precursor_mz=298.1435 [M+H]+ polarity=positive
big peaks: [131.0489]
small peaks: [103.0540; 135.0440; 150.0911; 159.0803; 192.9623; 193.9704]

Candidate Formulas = C16H21F2NS (-0.2 ppm), C18H19NO3 (-0.9 ppm), C11H19N7OS (-3.2 ppm); 16 CHNOPSFCl formulas within 5 ppm
Formula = C18H19NO3
Class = Phenylpropanoids and polyketides > Cinnamic acids and derivatives > Cinnamic acid amides
Groups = amide; alcohol; methoxy; benzene ring
Smiles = c1(OC)ccc(C(O)CNC(=O)C=Cc2ccccc2)cc1
Name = (-)-aegeline
Main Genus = Aegle
Instrument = Orbitrap ID-X
Collision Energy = NCE 30
